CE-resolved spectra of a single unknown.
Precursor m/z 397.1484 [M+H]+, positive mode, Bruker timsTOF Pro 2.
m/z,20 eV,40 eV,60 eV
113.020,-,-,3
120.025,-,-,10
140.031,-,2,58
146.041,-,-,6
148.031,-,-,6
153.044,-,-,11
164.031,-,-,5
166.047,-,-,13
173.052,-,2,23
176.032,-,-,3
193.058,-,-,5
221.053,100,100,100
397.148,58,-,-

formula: C21H18F2N4O2
smiles: Cc1cn(-c2c(F)cccc2F)nc1C(=O)Nc1ccc2c(c1)C(=O)N(C)CC2
